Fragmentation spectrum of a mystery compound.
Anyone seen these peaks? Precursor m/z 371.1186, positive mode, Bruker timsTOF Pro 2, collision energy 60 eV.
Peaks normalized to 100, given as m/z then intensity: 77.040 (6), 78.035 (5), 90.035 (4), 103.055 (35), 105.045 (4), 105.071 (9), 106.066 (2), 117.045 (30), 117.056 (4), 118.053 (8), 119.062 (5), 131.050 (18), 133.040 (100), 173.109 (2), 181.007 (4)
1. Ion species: [M+H]+
2. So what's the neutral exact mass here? 370.1100
3. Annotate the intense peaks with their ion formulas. 131.050 C9H7O+; 119.062 C7H7N2+; 118.053 C7H6N2+; 117.045 C7H5N2+; 105.071 C8H9+; 103.055 C8H7+; 78.035 C5H4N+; 77.040 C6H5+
4. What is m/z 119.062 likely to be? C7H7N2+
5. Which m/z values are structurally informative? 77.040 = phenyl
6. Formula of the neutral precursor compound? C18H18N4O3S
7. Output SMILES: C1(c2ccccc2)CC(=O)NCCN1S(=O)(=O)c1c[nH]c2ncccc12
